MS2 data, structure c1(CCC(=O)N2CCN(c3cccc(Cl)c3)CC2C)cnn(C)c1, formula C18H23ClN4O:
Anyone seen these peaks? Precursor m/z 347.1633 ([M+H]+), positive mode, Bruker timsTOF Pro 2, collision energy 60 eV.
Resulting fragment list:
95.061   100.0 = C5H7N2+
118.066   16.3 = C8H8N+
119.073   10.1 = C8H9N+
133.089   8.5 = C9H11N+
138.011   4.7 = C7H5ClN+
140.027   5.0 = C7H7ClN+
154.042   12.6 = C8H9ClN+
168.058   22.7 = C9H11ClN+
Ion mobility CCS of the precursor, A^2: 173.2
